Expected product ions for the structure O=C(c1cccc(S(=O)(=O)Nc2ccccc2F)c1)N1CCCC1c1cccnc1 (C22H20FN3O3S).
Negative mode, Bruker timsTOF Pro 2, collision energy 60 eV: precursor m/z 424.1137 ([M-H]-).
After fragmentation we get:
249.0270/9, 186.0717/5, 166.0648/4, 139.9931/9, 110.0417/100, 109.0335/20, 90.0356/4, 89.0276/13
Collision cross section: 191.3
